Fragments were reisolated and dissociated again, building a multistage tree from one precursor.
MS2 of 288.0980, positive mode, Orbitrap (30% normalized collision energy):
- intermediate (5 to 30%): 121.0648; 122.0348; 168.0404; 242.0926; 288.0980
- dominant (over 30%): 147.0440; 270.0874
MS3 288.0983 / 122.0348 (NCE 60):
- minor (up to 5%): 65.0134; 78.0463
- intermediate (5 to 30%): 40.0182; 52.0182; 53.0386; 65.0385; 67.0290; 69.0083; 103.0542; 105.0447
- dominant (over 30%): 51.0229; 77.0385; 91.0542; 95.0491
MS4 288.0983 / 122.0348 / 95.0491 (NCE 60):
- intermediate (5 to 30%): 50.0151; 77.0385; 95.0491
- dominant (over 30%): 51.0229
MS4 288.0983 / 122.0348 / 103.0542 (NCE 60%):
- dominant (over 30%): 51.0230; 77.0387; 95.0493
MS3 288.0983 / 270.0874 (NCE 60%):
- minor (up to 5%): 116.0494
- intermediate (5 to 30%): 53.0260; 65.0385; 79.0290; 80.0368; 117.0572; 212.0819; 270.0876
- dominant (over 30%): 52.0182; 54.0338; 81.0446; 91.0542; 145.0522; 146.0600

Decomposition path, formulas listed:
C14H14N3O4+, minus C9H10O3 gives C5H4N3O+
C14H14N3O4+, minus H2O gives C14H12N3O3+
{"adduct": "[M+H]+", "formula": "C14H13N3O4", "smiles": "O=C(O)Cn1ccc(NC(=O)c2ccc3c(c2)CCO3)n1"}
